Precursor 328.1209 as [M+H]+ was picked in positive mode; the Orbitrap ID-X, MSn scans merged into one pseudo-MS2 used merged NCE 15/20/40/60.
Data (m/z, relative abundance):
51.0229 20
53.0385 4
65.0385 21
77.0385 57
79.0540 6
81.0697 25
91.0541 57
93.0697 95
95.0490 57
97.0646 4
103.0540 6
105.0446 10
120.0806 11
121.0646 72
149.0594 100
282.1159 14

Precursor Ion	C15H22NO5S+
Fragments	149.0594 C9H9O2+, 121.0646 C8H9O+, 93.0697 C7H9+
Formula	C15H21NO5S
Smiles	Cc1cccc(C(NS(=O)(=O)CC2CCCCO2)C(=O)O)c1
Name	2-(3-methylphenyl)-2-[(oxan-2-yl)methanesulfonamido]acetic acid
